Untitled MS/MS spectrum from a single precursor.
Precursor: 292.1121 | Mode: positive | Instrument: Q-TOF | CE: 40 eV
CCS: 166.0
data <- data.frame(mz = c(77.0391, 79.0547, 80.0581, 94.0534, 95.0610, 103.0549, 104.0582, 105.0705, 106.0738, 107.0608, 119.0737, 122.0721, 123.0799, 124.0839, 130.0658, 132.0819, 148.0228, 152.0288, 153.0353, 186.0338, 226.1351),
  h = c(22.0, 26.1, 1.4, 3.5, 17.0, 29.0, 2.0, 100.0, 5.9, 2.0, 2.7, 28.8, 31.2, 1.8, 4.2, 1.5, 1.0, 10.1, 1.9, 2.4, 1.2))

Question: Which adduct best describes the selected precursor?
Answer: [M+H]+
Question: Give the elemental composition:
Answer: C14H17N3O2S
Question: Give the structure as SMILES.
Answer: CCc1ccccc1S(=O)(=O)NCc1nccc(C)n1
Question: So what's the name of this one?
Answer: 2-ethyl-N-[(4-methylpyrimidin-2-yl)methyl]benzene-1-sulfonamide
